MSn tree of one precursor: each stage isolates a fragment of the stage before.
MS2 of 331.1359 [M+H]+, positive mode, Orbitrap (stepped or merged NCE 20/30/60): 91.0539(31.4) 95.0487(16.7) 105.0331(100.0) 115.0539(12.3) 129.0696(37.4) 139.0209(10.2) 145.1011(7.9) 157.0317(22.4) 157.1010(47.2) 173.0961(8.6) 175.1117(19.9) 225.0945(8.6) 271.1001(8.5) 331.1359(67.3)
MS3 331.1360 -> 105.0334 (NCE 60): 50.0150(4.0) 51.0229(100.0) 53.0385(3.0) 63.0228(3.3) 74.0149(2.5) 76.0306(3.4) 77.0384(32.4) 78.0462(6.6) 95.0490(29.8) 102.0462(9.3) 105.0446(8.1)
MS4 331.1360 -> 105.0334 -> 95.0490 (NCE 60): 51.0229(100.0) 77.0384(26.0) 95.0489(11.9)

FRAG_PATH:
C19H23O3S+ -(C12H18O2S)-> C7H5O+
Identify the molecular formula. C19H22O3S. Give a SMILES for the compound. Cc1ccc(S(=O)(=O)CCCCCC(=O)c2ccccc2)cc1.
